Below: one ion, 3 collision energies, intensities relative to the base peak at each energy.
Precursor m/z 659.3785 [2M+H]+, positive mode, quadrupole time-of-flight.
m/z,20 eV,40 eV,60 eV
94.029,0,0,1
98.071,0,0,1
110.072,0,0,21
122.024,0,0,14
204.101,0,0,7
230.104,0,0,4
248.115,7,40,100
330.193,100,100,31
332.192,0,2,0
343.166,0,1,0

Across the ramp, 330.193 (C17H24N5O2+) is the base peak at the low end and 248.115 (C11H14N5O2+) at the high end.
Question: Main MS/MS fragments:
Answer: 330.193 C17H24N5O2+, 248.115 C11H14N5O2+, 122.024 C6H4NO2+, 110.072 C5H8N3+
Question: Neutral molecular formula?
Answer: C17H23N5O2
Question: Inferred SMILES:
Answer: CCn1cnnc1CNC(=O)c1ccnc(OC2CCCCC2)c1
